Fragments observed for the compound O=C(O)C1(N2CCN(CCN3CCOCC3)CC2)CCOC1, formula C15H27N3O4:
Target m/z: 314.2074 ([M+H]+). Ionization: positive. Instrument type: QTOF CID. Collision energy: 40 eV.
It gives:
major: m/z 112.0999 [C6H12N2+], 114.0918 [C6H12NO+]
moderate: m/z 84.0807 [C5H10N+], 97.0768 [C5H9N2+], 227.1397 [C11H19N2O3+]
minor: m/z 70.0653 [C4H8N+], 82.0642 [C5H8N+], 227.1322
Collision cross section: 173.6
